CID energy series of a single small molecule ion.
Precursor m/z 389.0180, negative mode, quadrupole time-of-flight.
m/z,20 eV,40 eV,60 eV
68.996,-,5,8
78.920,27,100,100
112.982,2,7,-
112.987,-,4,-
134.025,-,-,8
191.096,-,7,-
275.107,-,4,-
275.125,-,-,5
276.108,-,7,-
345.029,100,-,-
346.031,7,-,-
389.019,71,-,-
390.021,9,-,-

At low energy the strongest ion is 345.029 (C13H18BrN2O2S-), but at high energy 78.920 (Br-) outgrows it.
1. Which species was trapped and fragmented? [M-H]-
2. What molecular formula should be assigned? C14H19BrN2O4S
3. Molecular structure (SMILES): CN(C)C1CCCN(S(=O)(=O)c2cc(Br)cc(C(=O)O)c2)C1
